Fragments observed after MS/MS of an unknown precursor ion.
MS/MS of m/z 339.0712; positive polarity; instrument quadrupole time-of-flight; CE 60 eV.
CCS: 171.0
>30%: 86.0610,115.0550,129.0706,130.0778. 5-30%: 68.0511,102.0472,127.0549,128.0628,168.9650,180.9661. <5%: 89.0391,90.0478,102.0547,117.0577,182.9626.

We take [M+H]+, so the intact neutral weighs 339.0712 - 1.0073 = 338.0639 Da.
Allowing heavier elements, C15H19BrN2O2 fits at +2.8 ppm (RDBE 7).
Proposed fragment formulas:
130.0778 C10H10+, loss of C5H10BrN2O2
129.0706 C10H9+, loss of C5H11BrN2O2
128.0628 C10H8+, loss of C5H12BrN2O2
115.0550 C9H7+, loss of C6H13BrN2O2
86.0610 C4H8NO+, loss of C11H12BrNO
Substructures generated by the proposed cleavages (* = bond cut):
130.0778 *CC1(c2ccccc2*)CC1
129.0706 *CC1(c2ccccc2*)CC1
128.0628 *CC1(c2ccccc2*)CC1
115.0550 *c1ccccc1C1(*)CC1
The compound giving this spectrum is (2R,4S)-N-{[1-(2-bromophenyl)cyclopropyl]methyl}-4-hydroxypyrrolidine-2-carboxamide, C15H19BrN2O2, SMILES O=C(NCC1(c2ccccc2Br)CC1)C1CC(O)CN1.
